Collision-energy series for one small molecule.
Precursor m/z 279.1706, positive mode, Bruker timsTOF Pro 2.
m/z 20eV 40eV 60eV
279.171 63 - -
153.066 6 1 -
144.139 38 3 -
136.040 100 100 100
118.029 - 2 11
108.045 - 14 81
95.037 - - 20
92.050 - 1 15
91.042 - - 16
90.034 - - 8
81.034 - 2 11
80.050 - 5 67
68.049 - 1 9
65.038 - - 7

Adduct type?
[M+H]+
For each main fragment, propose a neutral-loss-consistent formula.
144.139 C8H18NO+; 136.040 C7H6NO2+; 118.029 C7H4NO+; 108.045 C6H6NO+; 95.037 C5H5NO+; 92.050 C6H6N+; 91.042 C6H5N+; 81.034 C5H5O+
Molecular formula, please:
C15H22N2O3
SMILES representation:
Cc1cc(=O)[nH]cc1C(=O)NCC1CCOC1C(C)C
Identify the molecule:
4-methyl-6-oxo-N-{[(2R,3R)-2-(propan-2-yl)oxolan-3-yl]methyl}-1,6-dihydropyridine-3-carboxamide
